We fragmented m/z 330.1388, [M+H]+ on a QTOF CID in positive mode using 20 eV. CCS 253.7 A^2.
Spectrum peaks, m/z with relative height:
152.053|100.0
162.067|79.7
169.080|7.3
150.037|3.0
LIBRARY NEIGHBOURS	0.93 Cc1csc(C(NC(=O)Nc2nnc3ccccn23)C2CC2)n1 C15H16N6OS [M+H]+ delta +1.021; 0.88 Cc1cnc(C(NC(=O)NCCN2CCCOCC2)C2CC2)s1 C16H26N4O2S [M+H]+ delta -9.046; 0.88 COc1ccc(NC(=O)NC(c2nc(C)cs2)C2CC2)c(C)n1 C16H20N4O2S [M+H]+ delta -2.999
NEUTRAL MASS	329.1310
CANDIDATE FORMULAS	C16H19N5OS (+1.5 ppm), C13H20FN5O2S (-2.0 ppm), C9H20FN5O7 (-9.6 ppm); 45 CHNOPSFCl formulas within 10 ppm
FORMULA	C16H19N5OS
FRAGMENTS	169.080 C8H13N2S+; 162.067 C8H8N3O+; 152.053 C8H10NS+
GROUPS	urea, thiazole, pyrimidine
SMILES	Cc1csc(C(NC(=O)Nc2cnc(C3CC3)nc2)C2CC2)n1
NAME	3-[cyclopropyl(4-methyl-1,3-thiazol-2-yl)methyl]-1-(2-cyclopropylpyrimidin-5-yl)urea
